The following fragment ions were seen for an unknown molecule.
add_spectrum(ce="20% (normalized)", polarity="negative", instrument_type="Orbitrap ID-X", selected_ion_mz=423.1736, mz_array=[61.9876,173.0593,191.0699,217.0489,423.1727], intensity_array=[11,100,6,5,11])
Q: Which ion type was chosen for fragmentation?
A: [M-H]-
Q: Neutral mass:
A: 424.1821
Q: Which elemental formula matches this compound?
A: C24H28N2O3S
Q: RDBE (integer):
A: 12
Q: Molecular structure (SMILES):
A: Cc1cc(C)c2c(=O)cc(C(=O)NCC(c3cccs3)N3CCCCCC3)oc2c1
